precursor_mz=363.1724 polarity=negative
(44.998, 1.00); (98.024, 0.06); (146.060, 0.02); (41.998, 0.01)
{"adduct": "[M+HCOO]-", "formula": "C18H23FN2O2", "fragments": "98.024 C4H4NO2-", "rdbe": "8", "smiles": "c1(F)cccc(C)c1CNC(=O)C1CC(=O)N(C2CCCC2)C1", "instrument": "Orbitrap ID-X", "collision_energy": "60% (normalized)"}
